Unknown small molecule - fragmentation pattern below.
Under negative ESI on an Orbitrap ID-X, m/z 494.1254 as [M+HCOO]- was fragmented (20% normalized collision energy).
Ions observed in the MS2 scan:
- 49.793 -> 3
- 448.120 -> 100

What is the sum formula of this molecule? C25H20FNO6. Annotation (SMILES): COc1cc(C(=O)Nc2ccc3oc(-c4ccccc4F)cc(=O)c3c2)cc(OC)c1OC.
